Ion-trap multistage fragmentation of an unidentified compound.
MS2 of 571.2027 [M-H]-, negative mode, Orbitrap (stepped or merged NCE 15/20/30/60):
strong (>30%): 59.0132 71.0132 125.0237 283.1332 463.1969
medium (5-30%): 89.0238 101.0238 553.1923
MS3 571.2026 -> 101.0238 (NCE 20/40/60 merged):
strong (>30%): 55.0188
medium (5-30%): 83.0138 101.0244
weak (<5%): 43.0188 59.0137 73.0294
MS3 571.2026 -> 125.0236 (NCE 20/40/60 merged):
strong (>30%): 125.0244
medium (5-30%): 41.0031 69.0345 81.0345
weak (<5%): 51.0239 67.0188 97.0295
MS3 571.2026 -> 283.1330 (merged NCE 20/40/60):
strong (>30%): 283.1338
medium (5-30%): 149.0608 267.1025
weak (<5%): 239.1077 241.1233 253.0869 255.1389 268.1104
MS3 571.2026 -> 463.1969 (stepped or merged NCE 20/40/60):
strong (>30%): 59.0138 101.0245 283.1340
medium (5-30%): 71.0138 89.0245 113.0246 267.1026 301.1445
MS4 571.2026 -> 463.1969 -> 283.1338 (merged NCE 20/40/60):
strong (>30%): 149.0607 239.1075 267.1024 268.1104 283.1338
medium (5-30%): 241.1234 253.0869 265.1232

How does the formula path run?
C26H35O14- -(C22H30O11)-> C4H5O3-
C26H35O14- -(C20H30O11)-> C6H5O3-
C26H35O14- -(C8H16O11)-> C18H19O3-
C26H35O14- -(C2H4O5)-> C24H31O9- -(C6H12O6)-> C18H19O3-
formula	C26H36O14
np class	Terpenoids / Triterpenoids
smiles	C=C1C(O)C2(O)OCC34C(CC5C(C)=CC(OC6OC(CO)C(O)C(O)C6O)C(O)C5(C)C23)OC(=O)C(O)C14O
name	Eurycomanol 2-O-
